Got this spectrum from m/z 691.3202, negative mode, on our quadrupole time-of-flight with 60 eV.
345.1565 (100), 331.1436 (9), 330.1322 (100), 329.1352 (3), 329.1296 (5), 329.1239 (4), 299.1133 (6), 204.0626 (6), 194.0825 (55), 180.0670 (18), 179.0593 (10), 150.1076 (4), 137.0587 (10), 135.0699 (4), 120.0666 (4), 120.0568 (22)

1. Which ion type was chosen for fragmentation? [2M-H]-
2. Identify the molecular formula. C17H22N4O4
3. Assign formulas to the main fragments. 345.1565 C17H21N4O4-, 194.0825 C10H12NO3-, 180.0670 C9H10NO3-, 179.0593 C7H7N4O2-, 120.0568 C6H6N3-
4. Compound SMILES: C1(c2ncn[nH]2)CCOC1CN(C)C(=O)c1ccc(OC)c(OC)c1
